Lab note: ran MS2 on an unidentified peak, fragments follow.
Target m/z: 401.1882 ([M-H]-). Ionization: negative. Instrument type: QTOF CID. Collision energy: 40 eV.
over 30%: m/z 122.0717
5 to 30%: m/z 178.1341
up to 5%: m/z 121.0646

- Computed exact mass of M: 402.1935
- Determine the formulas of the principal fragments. 178.1341 C10H16N3-, 122.0717 C6H8N3-
- What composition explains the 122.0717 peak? C6H8N3-
- Which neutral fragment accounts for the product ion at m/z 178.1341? C10H10ClN3O
- Neutral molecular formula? C20H27ClN6O
- Please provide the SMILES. CC(C)(C)n1nc(C2CC2)cc1NC(=O)NC1CCN(c2ncccc2Cl)C1
